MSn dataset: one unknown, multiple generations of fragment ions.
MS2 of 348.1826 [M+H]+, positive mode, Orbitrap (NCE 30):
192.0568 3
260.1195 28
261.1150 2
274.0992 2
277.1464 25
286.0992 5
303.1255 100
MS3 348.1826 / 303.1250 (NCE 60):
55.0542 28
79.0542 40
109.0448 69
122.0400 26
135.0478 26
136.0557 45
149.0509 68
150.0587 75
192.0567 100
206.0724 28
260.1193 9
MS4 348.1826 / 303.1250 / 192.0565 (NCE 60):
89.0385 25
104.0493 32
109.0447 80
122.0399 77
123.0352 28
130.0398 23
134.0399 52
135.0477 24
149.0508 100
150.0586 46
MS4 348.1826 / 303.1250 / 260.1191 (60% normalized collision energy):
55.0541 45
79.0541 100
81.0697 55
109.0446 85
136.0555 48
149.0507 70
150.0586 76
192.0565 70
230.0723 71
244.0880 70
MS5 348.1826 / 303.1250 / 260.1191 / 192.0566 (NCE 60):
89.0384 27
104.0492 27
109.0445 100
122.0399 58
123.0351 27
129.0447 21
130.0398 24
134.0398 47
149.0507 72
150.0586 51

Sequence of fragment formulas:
C17H23FN5O2+, minus C2H7N gives C15H16FN4O2+, minus C6H9NO gives C9H7FN3O+
C17H23FN5O2+, minus C2H7N gives C15H16FN4O2+, minus CHNO gives C14H15FN3O+, minus C5H8 gives C9H7FN3O+
Formula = C17H22FN5O2
Smiles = c1ccc(-n2c(CC3CCN(C(=O)NCC)CC3)n[nH]c2=O)c(F)c1
